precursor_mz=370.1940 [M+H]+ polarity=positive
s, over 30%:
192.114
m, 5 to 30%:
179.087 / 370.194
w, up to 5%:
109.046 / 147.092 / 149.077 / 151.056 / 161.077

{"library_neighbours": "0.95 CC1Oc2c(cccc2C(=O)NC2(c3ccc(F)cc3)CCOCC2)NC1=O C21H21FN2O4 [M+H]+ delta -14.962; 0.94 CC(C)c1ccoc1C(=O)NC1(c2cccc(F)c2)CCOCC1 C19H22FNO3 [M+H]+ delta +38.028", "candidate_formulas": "C16H30F2NO4P (-3.6 ppm), C21H24FN3O2 (+4.0 ppm), C12H28ClN7O4 (-6.5 ppm), C16H27N5O3S (+8.8 ppm), C14H29F2N5S2 (+9.4 ppm); 49 CHNOPSFCl formulas within 10 ppm", "formula": "C21H24FN3O2", "fragments": "179.087 C11H12FO+", "smiles": "O=C(NC1(c2ccc(F)cc2)CCOCC1)c1cc(N2CCCC2)ccn1", "instrument": "Bruker timsTOF Pro 2", "collision_energy": "20 eV"}
